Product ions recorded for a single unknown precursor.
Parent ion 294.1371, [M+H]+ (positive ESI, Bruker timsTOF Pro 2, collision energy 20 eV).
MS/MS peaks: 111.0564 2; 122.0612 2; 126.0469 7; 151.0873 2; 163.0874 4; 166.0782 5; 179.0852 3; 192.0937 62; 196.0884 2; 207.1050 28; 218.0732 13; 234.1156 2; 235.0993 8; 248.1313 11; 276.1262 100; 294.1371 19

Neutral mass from [M+H]+: 294.1371 - 1.0073 = 293.1298 Da.
Elemental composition C13H16FN5O2 (+3.5 ppm, RDBE 8), picked from 24 formulas within 10 ppm.
Top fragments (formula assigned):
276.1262 C13H15FN5O+, loss of water (H2O)
248.1313 C12H15FN5+, loss of CH2O2
192.0937 C10H11FN3+, loss of C3H6N2O2
166.0782 C8H9FN3+, loss of C5H8N2O2
126.0469 C5H5FN3+, loss of C8H12N2O2
These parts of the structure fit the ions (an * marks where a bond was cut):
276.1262 *C1(Cc2nc(C)no2)CCCN(c2ncc(F)cn2)C1
192.0937 *CC1(*)CCCN(c2ncc(F)cn2)C1
166.0782 *CCCN(C*)c1ncc(F)cn1
Note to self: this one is Cc1noc(CC2(O)CCCN(c3ncc(F)cn3)C2)n1, C13H16FN5O2.
